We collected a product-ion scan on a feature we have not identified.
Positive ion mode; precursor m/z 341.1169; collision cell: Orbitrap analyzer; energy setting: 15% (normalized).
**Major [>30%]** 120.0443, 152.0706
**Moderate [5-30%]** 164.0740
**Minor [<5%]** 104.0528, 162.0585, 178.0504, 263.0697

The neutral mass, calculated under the [M+H]+ assumption, is 341.1169 - 1.0073 = 340.1096 Da.
formula_candidates=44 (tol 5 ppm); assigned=C15H20N2O5S; error=+1.0 ppm; rdbe=7
Annotated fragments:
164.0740 C6H14NO2S+, loss of C9H7NO3
152.0706 C8H10NO2+, loss of C7H11NO3S
120.0443 C7H6NO+, loss of C8H15NO4S
Substructures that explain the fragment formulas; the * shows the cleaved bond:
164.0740 *NC(CCSC)C(=O)OC
152.0706 *Nc1ccccc1C(=O)OC
Which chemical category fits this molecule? Carboxylic acids and derivatives / Amino acids, peptides, and analogues
Solution: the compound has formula C15H20N2O5S and SMILES COC(=O)c1ccccc1NC(=O)NC(CCSC)C(=O)OC.
